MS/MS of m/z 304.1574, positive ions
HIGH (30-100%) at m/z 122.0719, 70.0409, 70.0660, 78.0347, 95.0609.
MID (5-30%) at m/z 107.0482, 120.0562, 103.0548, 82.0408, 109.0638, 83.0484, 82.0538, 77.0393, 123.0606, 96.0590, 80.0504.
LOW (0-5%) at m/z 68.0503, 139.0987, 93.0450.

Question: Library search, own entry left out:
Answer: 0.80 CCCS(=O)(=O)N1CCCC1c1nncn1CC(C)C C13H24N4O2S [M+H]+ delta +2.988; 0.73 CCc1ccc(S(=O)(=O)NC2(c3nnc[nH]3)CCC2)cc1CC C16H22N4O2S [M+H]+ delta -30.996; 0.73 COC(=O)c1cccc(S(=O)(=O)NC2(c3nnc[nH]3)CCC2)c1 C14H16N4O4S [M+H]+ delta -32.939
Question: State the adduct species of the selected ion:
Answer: [M+H]+
Question: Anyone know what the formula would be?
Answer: C15H18FN5O
Question: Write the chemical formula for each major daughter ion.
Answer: 120.0562 C6H6N3+; 103.0548 C8H7+; 95.0609 C5H7N2+; 70.0660 C4H8N+; 70.0409 C2H4N3+
Question: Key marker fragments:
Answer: 70.0660 = pyrrolinium (proline/pyrrolidine immonium)
Question: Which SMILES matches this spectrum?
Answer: C(Cc1ccc(F)cc1)NC(=O)N1CCCC1c1nc[nH]n1
Question: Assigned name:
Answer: (2R)-N-[2-(4-fluorophenyl)ethyl]-2-(1H-1,2,4-triazol-3-yl)pyrrolidine-1-carboxamide
Question: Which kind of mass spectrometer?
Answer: Bruker timsTOF Pro 2
Question: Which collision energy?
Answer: 60 eV
Question: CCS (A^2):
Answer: 164.8
